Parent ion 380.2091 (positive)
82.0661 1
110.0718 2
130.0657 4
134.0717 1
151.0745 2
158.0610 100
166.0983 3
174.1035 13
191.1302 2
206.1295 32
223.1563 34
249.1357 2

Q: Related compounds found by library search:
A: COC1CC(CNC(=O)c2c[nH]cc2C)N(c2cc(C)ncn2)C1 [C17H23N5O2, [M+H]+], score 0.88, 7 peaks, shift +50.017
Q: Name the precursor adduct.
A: [M+H]+
Q: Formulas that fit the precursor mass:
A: C21H25N5O2 (+2.6 ppm), C17H31ClFN3O3 (-5.2 ppm), C15H29F4NO5 (+9.6 ppm); 43 CHNOPSFCl formulas within 10 ppm
Q: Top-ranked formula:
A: C21H25N5O2
Q: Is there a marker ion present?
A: 130.0657 = indolylmethyl (quinolinium)
Q: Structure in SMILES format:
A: COC1CC(CNC(=O)c2c(C)[nH]c3ccccc23)N(c2cc(C)ncn2)C1
Q: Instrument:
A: Bruker timsTOF Pro 2
Q: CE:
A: 40 eV
Q: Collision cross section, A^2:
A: 191.8
